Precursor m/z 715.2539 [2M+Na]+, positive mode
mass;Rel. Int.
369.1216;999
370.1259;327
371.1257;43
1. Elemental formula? C21H18N2O3
2. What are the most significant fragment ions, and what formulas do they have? 369.1216 C21H18N2NaO3+
3. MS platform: Bruker timsTOF Pro 2
4. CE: 60 eV
5. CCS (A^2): 256.6
